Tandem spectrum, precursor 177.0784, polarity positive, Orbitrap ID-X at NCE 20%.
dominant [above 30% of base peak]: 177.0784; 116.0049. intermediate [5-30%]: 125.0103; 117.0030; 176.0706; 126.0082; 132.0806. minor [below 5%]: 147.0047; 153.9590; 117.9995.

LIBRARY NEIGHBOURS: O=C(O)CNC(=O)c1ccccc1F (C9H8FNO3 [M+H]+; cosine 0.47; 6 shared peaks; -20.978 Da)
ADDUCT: [M]+
FORMULA: C10H11NO2
FRAGMENTS: 176.0706 C10H10NO2+; 132.0806 C9H10N+
GROUPS: carboxylic acid; aniline nitrogen; benzene ring
SMILES: O=C(O)c1ccc2c(c1)CCCN2
